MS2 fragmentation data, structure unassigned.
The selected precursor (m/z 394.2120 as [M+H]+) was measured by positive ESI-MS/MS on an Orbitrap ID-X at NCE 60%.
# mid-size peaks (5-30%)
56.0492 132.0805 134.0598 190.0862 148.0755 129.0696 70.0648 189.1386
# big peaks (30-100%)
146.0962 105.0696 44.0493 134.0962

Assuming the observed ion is [M+H]+, M is 394.2120 - 1.0073 = 393.2047 Da.
At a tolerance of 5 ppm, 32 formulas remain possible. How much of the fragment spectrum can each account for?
C18H28ClN7O +0.9 ppm, 100%
C17H28N7O2P +1.3 ppm, 100%
C23H27N3O3 -1.3 ppm, 100%
C16H24FN9O2 +2.6 ppm, 100%
C16H27N9OS -3.1 ppm, 100%
Tie-break: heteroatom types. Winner C23H27N3O3 (-1.3 ppm, RDBE 12); runner-up C18H28ClN7O needs more element kinds.
MS2 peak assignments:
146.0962 C10H12N+, loss of C13H16N2O3
134.0962 C9H12N+, loss of C14H16N2O3
134.0598 C8H8NO+, loss of C15H20N2O2
132.0805 C9H10N+, loss of C14H18N2O3
105.0696 C8H9+, loss of C15H19N3O3
56.0492 C3H6N+, loss of C20H22N2O3
44.0493 C2H6N+, loss of C21H22N2O3
Substructure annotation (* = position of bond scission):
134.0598 *N1CCOc2ccccc21
105.0696 *C(*)Cc1ccccc1
56.0492 *CCCN*
So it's O=C1NCCCN(CCC(=O)N2CCOc3ccccc32)C1Cc1ccccc1, which fits C23H27N3O3.
